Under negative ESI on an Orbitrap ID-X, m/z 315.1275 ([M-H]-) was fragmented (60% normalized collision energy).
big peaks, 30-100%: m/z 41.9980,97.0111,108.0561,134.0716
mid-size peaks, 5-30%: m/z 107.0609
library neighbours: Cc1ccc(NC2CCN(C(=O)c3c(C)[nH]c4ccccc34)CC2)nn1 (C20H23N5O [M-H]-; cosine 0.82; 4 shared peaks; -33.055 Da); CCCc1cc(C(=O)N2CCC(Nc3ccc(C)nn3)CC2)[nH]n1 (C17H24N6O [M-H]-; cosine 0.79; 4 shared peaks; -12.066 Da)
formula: C16H20N4OS
diagnostic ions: 41.9980 = cyanate
smiles: Cc1csc(C(=O)N2CCC(Nc3cc(C)ncn3)CC2)c1
